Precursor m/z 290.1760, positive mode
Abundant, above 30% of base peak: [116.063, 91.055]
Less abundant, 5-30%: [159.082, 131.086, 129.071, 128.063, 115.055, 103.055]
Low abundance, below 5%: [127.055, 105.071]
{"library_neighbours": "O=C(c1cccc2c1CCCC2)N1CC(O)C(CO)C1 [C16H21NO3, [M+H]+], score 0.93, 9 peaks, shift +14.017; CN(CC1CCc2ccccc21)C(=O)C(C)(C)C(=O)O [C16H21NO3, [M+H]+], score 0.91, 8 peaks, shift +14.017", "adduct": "[M+H]+", "formula": "C17H23NO3", "fragments": "159.082 C11H11O+; 131.086 C10H11+; 129.071 C10H9+; 128.063 C10H8+; 116.063 C9H8+; 115.055 C9H7+; 103.055 C8H7+; 91.055 C7H7+", "smiles": "COC(=O)C(NC(=O)c1ccc2c(c1)CCCC2)C(C)C", "instrument": "Bruker timsTOF Pro 2", "collision_energy": "60 eV", "ccs": "171.4"}
